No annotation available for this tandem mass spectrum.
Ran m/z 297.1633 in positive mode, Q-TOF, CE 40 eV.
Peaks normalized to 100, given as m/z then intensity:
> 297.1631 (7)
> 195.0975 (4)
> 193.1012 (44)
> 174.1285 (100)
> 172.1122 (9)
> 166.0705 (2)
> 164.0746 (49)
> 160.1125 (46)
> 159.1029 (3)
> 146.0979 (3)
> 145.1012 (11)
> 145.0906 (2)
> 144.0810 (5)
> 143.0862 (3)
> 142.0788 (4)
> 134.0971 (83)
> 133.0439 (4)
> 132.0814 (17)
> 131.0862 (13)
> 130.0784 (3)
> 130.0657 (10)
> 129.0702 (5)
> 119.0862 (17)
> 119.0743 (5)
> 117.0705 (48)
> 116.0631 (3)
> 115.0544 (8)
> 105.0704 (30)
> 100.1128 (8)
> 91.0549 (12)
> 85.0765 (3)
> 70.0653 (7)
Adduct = [M+H]+
Neutral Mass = 296.1558
Precursor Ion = C15H25N2O2S+
Fragments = 174.1285 C12H16N+, 164.0746 C6H14NO2S+, 160.1125 C11H14N+, 134.0971 C9H12N+, 132.0814 C9H10N+, 119.0862 C9H11+, 117.0705 C9H9+, 105.0704 C8H9+
Diagnostic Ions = 91.0549 = benzyl/tropylium
Formula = C15H24N2O2S
Rdbe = 5
Groups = tertiary amine, sulfonamide, benzene ring
Smiles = CCCS(=O)(=O)NCC(C)N1CCc2ccccc2C1
